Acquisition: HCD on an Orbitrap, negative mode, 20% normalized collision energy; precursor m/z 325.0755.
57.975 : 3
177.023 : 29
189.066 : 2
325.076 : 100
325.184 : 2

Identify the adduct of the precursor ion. [M-H]-
Mass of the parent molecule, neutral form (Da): 326.0837
Formula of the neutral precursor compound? C16H14N4O2S
Structure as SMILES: COc1ccc(CC(=O)Nc2nnc(-c3cccnc3)s2)cc1
Name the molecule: EiM08-38386
